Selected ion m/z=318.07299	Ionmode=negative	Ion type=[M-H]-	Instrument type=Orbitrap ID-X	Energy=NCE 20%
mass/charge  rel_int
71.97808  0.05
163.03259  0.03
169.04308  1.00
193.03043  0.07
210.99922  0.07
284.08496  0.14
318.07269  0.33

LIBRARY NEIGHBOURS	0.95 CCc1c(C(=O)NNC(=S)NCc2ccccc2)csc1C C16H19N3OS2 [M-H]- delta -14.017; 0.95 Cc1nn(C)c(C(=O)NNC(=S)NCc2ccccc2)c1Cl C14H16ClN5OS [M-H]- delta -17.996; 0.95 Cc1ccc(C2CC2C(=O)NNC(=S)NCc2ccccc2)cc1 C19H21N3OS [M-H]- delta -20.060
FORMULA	C15H17N3OS2
FRAGMENTS	210.99922 C8H7N2OS2-; 169.04308 C7H9N2OS-; 71.97808 CN2S-
SMILES	c1ccccc1CNC(=S)NNC(=O)c1csc(CC)c1
